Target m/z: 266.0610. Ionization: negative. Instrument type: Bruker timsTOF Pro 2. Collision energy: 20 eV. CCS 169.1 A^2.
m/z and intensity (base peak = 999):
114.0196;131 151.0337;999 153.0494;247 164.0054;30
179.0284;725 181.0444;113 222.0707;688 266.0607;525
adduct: [M-H]-
neutral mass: 267.0678
precursor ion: C11H12N3O3S-
fragments: 222.0707 C10H12N3OS-, 181.0444 C8H9N2OS-, 179.0284 C8H7N2OS-, 153.0494 C7H9N2S-, 151.0337 C7H7N2S-, 114.0196 C4H4NO3-
neutral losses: CO2 (carbon dioxide) to 222.0707
formula: C11H13N3O3S
rdbe: 7
groups: carboxylic acid, amide, thiophene, pyrazole
name: 2-({1,3-dimethyl-1H-thieno[2,3-c]pyrazol-5-yl}formamido)propanoic acid
smiles: Cc1nn(C)c2sc(C(=O)NC(C)C(=O)O)cc12
